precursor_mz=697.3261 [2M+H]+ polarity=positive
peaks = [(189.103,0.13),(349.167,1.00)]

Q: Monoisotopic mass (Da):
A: 348.1586
Q: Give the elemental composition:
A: C20H20N4O2
Q: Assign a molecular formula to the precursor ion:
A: C40H41N8O4+
Q: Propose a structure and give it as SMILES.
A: C1CC(=O)N(c2ccc(NCc3noc(Cc4ccccc4)n3)cc2)C1
Q: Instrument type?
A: Bruker timsTOF Pro 2
Q: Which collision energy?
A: 20 eV
Q: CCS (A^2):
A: 259.1
